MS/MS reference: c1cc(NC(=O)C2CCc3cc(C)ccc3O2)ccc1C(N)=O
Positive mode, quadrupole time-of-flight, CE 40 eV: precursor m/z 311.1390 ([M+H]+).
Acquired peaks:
91.0549: 185 C7H7+
94.0659: 137 C6H8N+
106.0663: 71 C7H8N+
117.0705: 99 C9H9+
119.0863: 786 C9H11+
120.0452: 717 C7H6NO+
121.0290: 109
121.0654: 278 C8H9O+
129.0709: 76 C10H9+
132.0579: 99 C9H8O+
137.0715: 107 C7H9N2O+
147.0811: 999 C10H11O+
148.0786: 316 C9H10NO+
174.0556: 225 C10H8NO2+
191.0821: 172 C10H11N2O2+
